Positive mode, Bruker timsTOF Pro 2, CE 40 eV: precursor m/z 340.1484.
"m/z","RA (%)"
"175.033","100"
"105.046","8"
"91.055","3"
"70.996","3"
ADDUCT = [M+H]+
NEUTRAL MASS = 339.1405
CANDIDATE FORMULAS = C15H24ClF2NO3 (-0.5 ppm), C19H21N3OS (+1.7 ppm), C21H22ClNO (+6.3 ppm); 48 CHNOPSFCl formulas within 10 ppm
FORMULA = C19H21N3OS
RDBE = 11
SMILES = CC(CO)(CNCc1csc(-c2ccccn2)n1)c1ccccc1
